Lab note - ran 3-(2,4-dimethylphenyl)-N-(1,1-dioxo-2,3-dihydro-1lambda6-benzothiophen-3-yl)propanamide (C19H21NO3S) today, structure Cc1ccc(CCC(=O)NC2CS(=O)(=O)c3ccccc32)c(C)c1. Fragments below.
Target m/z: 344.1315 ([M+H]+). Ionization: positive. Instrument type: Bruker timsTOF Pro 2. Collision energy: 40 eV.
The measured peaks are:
s (>30%): 119.086 [C9H11+]
m (5-30%): 133.102 [C10H13+] 161.097 [C11H13O+] 167.017 [C8H7O2S+]
w (<5%): 91.055 [C7H7+] 103.055 [C8H7+]
